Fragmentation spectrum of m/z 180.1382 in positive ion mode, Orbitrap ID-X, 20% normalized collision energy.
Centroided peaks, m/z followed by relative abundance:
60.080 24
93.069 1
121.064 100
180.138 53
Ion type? [M]+. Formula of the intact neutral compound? C11H18NO+. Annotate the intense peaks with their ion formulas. 121.064 C8H9O+; 60.080 C3H10N+. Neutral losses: C3H9N (trimethylamine) to 121.064. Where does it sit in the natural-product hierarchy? Alkaloids; Tyrosine alkaloids; Phenylethylamines. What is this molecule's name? Candicine. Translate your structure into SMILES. C[N+](C)(C)CCc1ccc(O)cc1. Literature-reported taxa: Zanthoxylum rhoifolium, Zanthoxylum martinicense.
